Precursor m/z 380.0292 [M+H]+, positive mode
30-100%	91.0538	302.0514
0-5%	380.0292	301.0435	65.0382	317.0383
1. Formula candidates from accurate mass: C8H16Cl2FN7OS2 (+0.1 ppm), C16H6ClN7O3 (-0.4 ppm), C16H14ClN3O2S2 (+0.9 ppm), C7H15F5N3O3PS2 (+1.7 ppm); 90 CHNOPSFCl formulas within 5 ppm
2. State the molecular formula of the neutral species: C16H14ClN3O2S2
3. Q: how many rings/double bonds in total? 11
4. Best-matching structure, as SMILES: CS(=O)(=O)n1nc(-c2ccc(Cl)cc2)nc1SCc1ccccc1
5. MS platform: Orbitrap ID-X
6. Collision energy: stepped or merged NCE 20/30/60
